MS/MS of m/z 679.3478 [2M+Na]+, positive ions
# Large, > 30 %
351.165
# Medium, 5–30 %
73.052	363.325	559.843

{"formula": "C19H24N2O3", "instrument": "Bruker timsTOF Pro 2", "collision_energy": "40 eV", "ccs": "255.8"}
